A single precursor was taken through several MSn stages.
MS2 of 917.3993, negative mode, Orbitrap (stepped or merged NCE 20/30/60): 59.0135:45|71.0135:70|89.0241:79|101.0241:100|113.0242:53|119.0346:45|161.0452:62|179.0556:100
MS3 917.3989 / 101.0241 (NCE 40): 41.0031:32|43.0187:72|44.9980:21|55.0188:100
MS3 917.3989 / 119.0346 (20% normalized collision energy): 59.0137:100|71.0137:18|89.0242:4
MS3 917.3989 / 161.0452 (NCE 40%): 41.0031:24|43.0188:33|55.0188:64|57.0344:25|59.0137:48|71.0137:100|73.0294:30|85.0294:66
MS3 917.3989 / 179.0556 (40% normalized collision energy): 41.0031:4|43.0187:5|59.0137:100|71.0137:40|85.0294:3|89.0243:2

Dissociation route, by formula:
C43H65O21-, minus C39H60O18 gives C4H5O3-
C43H65O21-, minus C39H58O17 gives C4H7O4-
C43H65O21-, minus C37H56O16 gives C6H9O5-
C43H65O21-, minus C37H54O15 gives C6H11O6-
- Give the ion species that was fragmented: [M+HCOO]-
- Neutral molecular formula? C42H64O19
- Which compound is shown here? Thevetin A
- Enter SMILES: COC1C(O)C(OC2CCC3(C=O)C(CCC4C3CCC3(C)C(C5=CC(=O)OC5)CCC43O)C2)OC(C)C1OC1OC(COC2OC(CO)C(O)C(O)C2O)C(O)C(O)C1O
